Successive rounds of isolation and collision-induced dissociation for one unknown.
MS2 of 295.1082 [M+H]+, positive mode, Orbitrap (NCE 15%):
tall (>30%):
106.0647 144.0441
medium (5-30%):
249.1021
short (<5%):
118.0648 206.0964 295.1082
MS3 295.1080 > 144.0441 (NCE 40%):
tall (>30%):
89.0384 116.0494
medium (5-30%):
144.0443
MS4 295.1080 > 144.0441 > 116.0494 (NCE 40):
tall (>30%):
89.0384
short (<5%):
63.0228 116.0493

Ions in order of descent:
C17H15N2O3+ -(C8H9NO2)-> C9H6NO+ -(CO)-> C8H6N+
Formula	C17H14N2O3
Smiles	O=C(NC(C(=O)O)c1ccccc1)c1cc2ccccc2[nH]1
